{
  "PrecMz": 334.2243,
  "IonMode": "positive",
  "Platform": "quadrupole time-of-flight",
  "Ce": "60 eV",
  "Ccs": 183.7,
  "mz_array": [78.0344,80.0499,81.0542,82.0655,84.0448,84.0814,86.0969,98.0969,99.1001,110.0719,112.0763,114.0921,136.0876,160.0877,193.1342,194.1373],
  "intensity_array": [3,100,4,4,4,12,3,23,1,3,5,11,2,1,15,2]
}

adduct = [M+H]+
formula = C17H27N5O2
smiles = COC1CC(c2nnc3n2CCC3)N(CC(=O)N2CCCCC2)C1
